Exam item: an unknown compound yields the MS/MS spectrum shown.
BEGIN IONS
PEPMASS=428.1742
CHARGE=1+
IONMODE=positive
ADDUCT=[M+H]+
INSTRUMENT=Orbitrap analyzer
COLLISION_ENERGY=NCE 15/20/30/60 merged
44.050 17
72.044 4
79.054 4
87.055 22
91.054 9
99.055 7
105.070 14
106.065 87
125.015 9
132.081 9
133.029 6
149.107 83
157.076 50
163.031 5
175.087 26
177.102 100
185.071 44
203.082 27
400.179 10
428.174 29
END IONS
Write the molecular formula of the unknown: C23H26ClN3O3. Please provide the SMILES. O=C1NCCN(C(=O)NCC2(c3cccc(Cl)c3)CCOCC2)C1c1ccccc1.
